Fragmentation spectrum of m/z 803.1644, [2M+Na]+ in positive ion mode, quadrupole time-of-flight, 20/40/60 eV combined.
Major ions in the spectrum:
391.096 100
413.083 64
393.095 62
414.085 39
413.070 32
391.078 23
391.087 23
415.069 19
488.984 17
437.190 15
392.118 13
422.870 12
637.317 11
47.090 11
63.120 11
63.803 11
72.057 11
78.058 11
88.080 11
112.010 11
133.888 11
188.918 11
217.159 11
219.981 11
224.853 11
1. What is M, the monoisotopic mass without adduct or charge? 390.0883
2. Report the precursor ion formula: C32H40F4N4NaO6S4+
3. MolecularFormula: C16H20F2N2O3S2
4. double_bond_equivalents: 7
5. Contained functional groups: sulfonamide; benzene ring; morpholine; thiazole
6. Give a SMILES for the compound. CC(C)(C)c1nc2ccc(S(=O)(=O)N3CCOC(C(F)F)C3)cc2s1
